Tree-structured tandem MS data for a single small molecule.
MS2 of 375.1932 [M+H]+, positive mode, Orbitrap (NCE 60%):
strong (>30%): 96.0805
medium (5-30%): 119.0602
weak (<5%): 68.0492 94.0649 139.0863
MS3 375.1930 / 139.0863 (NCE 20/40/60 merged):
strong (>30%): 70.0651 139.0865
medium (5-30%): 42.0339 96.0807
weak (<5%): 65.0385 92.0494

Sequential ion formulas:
C21H23N6O+, minus C14H12N4 gives C7H11N2O+
FORMULA: C21H22N6O
NAME: Glasdegib
SMILES: CN1CCC(NC(=O)Nc2ccc(C#N)cc2)CC1c1nc2ccccc2[nH]1
